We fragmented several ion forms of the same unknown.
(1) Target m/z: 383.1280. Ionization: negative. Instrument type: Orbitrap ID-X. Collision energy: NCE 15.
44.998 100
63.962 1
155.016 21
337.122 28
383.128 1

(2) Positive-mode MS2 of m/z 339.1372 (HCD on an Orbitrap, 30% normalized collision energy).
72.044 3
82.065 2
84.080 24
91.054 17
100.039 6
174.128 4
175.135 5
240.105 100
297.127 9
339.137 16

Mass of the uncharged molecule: 338.1298 from 383.1280 as [M+HCOO]-, 338.1299 from 339.1372 as [M+H]+.
{"formula": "C16H22N2O4S", "fragments": "from the [M+H]+ precursor, 297.127 C14H21N2O3S+; 240.105 C12H18NO2S+; 100.039 C4H6NO2+; 91.054 C7H7+; 84.080 C5H10N+", "smiles": "CC(=O)NCC(=O)N1CCC(S(=O)(=O)Cc2ccccc2)CC1"}
